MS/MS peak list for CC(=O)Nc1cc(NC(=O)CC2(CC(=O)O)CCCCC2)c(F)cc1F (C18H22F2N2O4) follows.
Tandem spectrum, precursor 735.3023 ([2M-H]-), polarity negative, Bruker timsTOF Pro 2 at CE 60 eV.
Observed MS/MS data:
137.097 200 C9H13O-
181.087 164 C10H13O3-
185.053 999 C8H7F2N2O-
267.113 79 C16H15N2O2-
303.151 232 C17H20FN2O2-
CCS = 255.8
